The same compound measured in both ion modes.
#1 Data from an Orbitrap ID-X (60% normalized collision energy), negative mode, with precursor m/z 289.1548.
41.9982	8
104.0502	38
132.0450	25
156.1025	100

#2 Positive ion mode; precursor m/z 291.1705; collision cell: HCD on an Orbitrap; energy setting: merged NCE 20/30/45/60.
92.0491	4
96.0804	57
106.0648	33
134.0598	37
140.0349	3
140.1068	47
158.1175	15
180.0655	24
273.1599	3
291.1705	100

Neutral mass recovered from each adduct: 290.1621 from 289.1548 as [M-H]-, 290.1632 from 291.1705 as [M+H]+.
Neutral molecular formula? C16H22N2O3
Can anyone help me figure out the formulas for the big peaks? from the [M+H]+ precursor, 158.1175 C8H16NO2+; 140.1068 C8H14NO+; 134.0598 C8H8NO+; 106.0648 C7H8N+; 96.0804 C6H10N+
Which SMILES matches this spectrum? O=C(O)CCC1CCCN(C(=O)CCc2cccnc2)C1
